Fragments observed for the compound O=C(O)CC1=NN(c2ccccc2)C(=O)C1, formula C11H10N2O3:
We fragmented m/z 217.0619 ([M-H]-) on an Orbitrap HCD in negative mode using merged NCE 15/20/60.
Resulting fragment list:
**high** 173.0717
**mid** 54.0345 92.0500
**low** 65.9981
